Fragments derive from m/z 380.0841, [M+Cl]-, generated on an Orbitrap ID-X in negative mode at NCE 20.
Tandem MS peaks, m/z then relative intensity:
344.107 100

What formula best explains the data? C17H19N3O3S
Give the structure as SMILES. N1(S(=O)(=O)c2cccc(C(=O)Nc3cccnc3)c2)CCCCC1
